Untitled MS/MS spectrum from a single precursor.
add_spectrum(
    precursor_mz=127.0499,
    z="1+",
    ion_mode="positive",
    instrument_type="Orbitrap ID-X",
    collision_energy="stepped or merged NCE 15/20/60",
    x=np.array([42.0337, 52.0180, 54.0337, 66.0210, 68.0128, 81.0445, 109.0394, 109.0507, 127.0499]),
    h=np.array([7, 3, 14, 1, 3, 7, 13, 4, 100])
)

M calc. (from [M+H]+): 127.0499 - 1.0073 = 126.0426 Da
No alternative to C5H6N2O2 lies within 5 ppm; its error is -2.4 ppm and RDBE is 4.
So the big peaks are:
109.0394 C5H5N2O+, loss of water (H2O)
81.0445 C4H5N2+, loss of formic acid (or H2O + CO) (CH2O2)
Bond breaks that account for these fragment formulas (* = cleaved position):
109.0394 *C(=O)c1cn(C)cn1
81.0445 *c1cn(C)cn1
Answer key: 1-Methyl-1H-imidazole-4-carboxylic acid (C5H6N2O2); SMILES Cn1cnc(C(=O)O)c1
